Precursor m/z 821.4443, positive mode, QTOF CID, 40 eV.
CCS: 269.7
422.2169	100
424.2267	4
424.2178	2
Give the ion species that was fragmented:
[2M+Na]+
Give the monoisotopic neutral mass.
399.2270
Top-ranked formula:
C21H29N5O3
